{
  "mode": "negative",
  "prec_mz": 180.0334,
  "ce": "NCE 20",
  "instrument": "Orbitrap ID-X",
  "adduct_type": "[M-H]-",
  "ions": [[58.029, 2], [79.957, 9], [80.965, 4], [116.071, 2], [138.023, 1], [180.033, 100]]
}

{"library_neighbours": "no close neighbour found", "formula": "C5H11NO4S", "diagnostic_ions": "79.957 = SO3 radical anion", "rdbe": "1", "smiles": "O=S(=O)(O)CCCNC(C)=O", "name": "Acamprosate"}
